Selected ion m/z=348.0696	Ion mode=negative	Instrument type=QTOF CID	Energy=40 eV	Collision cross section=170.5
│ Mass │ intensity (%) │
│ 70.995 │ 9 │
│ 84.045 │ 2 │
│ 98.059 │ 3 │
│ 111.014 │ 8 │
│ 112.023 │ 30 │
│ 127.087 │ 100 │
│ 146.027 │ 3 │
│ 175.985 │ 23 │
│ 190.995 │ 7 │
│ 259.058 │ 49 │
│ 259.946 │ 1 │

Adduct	[M+HCOO]-
Formula	C11H17N3O3S2
Smiles	Cc1nc(C)c(S(=O)(=O)N2CC(C)C(C(N)=O)C2)s1
